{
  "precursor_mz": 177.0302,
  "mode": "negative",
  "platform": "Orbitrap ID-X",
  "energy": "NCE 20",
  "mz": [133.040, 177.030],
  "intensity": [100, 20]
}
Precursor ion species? [M-H]-. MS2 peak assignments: 133.040 C7H5N2O-. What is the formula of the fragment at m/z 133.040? C7H5N2O-. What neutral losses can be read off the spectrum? CO2 (carbon dioxide) to 133.040. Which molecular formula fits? C8H6N2O3. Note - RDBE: 7. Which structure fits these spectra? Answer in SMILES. O=C(O)c1cccc2[nH]c(=O)[nH]c12.
